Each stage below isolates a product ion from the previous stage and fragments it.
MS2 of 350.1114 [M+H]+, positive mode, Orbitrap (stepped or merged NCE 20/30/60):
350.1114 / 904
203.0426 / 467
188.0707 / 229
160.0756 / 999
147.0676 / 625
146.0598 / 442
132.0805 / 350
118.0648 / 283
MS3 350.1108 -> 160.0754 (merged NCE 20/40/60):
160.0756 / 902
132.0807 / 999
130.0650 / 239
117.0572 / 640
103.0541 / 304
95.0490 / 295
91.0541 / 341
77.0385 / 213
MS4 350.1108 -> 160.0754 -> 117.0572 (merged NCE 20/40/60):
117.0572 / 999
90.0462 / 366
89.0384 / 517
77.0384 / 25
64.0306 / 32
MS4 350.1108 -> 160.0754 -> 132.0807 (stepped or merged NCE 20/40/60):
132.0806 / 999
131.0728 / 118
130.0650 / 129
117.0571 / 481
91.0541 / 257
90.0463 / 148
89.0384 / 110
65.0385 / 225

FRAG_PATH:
C17H15F3N3O2+ -(C7H5F3N2O)-> C10H10NO+ -(C2H3O)-> C8H7N+
C17H15F3N3O2+ -(C7H5F3N2O)-> C10H10NO+ -(CO)-> C9H10N+
1. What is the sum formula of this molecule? C17H14F3N3O2
2. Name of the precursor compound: EiM08-38345
3. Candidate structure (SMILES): Cn1ccc2c(OCC(=O)Nc3ccc(C(F)(F)F)nc3)cccc21
